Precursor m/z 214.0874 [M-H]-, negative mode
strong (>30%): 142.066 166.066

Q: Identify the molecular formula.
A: C13H13NO2
Q: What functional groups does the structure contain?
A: carboxylic acid, benzene ring, pyridine
Q: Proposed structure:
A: CCc1c(C)nc2ccccc2c1C(=O)O
Q: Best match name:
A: 3-ethyl-2-methylquinoline-4-carboxylic acid
Q: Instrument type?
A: Orbitrap ID-X
Q: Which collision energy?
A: NCE 60%
